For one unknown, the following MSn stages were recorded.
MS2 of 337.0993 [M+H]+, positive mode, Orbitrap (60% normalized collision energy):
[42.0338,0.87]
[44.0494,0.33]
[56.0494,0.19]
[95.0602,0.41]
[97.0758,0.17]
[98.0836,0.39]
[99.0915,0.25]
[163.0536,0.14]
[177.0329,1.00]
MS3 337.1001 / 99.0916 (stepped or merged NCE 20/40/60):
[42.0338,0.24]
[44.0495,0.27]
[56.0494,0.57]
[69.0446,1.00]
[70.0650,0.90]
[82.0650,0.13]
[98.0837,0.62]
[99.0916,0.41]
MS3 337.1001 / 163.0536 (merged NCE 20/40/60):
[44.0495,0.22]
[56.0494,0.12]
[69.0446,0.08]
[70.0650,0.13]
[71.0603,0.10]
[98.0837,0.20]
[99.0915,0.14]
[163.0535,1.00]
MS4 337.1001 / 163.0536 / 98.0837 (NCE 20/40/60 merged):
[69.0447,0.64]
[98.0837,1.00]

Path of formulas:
C11H21N4O4S2+, minus C6H10N2O4S2 gives C5H11N2+
C11H21N4O4S2+, minus C6H10N2O2S gives C5H11N2O2S+, minus HO2S gives C5H10N2+
Question: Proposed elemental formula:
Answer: C11H20N4O4S2
Question: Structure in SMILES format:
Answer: C1CN(S(C)(=O)=O)CCN(S(=O)(=O)c2cn(C)c(C)n2)C1
